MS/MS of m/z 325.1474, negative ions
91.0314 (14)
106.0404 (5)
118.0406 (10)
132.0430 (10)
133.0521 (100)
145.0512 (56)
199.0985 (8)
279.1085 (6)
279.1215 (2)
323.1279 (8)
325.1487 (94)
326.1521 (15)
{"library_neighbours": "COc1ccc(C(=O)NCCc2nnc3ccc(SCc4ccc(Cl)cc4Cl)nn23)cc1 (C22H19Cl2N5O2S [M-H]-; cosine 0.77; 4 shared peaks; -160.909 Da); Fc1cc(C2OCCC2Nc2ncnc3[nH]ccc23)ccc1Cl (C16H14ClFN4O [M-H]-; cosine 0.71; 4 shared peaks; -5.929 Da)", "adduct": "[M-H]-", "candidate_formulas": "C18H19FN4O (+1.2 ppm), C11H27N4O3PS (+1.6 ppm), C18H22N4S (-5.6 ppm), C13H26O9 (-9.2 ppm); 40 CHNOPSFCl formulas within 10 ppm", "formula": "C18H19FN4O", "fragments": "199.0985 C11H11N4-, 145.0512 C7H5N4-, 133.0521 C6H5N4-, 118.0406 C6H4N3-", "smiles": "OCC1(Cc2ccc(F)cc2)CCN(c2ncnc3[nH]ccc23)C1", "name": "{3-[(4-fluorophenyl)methyl]-1-{7H-pyrrolo[2,3-d]pyrimidin-4-yl}pyrrolidin-3-yl}methanol", "instrument": "Bruker timsTOF Pro 2", "collision_energy": "40 eV", "ccs": "178.5"}
